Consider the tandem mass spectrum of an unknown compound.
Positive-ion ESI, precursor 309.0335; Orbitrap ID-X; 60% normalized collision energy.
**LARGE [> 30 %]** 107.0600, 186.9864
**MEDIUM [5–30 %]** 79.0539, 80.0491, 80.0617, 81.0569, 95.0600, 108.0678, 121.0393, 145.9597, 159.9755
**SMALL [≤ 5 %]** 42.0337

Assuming [M+H]+, what neutral mass results? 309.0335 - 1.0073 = 308.0262 Da.
Elemental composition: C12H13BrN4O, -3.4 ppm, RDBE 8.
Fragment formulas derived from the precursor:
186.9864 C6H8BrN2+, loss of C6H6N2O
121.0393 C6H5N2O+, loss of C6H9BrN2
108.0678 C6H8N2+, loss of C6H6BrN2O
107.0600 C6H7N2+, loss of C6H7BrN2O
95.0600 C5H7N2+, loss of C7H7BrN2O
80.0491 C5H6N+, loss of C7H8BrN3O
42.0337 C2H4N+, loss of C10H10BrN3O
Substructure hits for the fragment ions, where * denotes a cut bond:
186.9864 *Cn1nc(C)c(Br)c1C
121.0393 *C(=O)Nc1cccnc1
108.0678 *Cn1nc(C)c(*)c1C
107.0600 *Cn1nc(C)c(*)c1C
Record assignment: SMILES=Cc1nn(CC(=O)Nc2cccnc2)c(C)c1Br; formula=C12H13BrN4O
